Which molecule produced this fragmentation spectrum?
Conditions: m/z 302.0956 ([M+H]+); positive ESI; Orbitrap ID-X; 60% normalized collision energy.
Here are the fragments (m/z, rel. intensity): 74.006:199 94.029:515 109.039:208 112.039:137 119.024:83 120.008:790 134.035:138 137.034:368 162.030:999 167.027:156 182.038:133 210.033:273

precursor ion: C15H16N3O2S+
fragments: 210.033 C8H8N3O2S+, 182.038 C7H8N3OS+, 167.027 C7H7N2OS+, 162.030 C7H4N3O2+, 134.035 C6H4N3O+
formula: C15H15N3O2S
groups: lactam; thioether; benzene ring; pyrimidine
smiles: CSc1nc(=O)c2c([nH]1)NC(=O)CC2c1ccc(C)cc1
